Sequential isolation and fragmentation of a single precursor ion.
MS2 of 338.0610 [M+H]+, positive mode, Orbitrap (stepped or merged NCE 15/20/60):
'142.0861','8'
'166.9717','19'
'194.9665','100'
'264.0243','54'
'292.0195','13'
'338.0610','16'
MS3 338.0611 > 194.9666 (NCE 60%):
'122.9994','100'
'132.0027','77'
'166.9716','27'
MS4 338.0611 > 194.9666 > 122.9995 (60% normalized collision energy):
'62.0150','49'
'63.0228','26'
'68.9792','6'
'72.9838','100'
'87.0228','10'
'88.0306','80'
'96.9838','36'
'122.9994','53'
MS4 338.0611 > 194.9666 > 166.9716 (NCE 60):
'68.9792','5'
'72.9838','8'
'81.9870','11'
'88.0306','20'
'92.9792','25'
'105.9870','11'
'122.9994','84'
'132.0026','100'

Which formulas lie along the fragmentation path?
C16H17ClNO3S+ -(C7H13NO2)-> C9H4ClOS+ -(CO)-> C8H4ClS+
1. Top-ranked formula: C16H16ClNO3S
2. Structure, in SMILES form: CCOC(=O)C1CCCN1C(=O)c1sc2ccccc2c1Cl
3. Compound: ethyl 1-[(3-chloro-1-benzothien-2-yl)carbonyl]-2-pyrrolidinecarboxylate
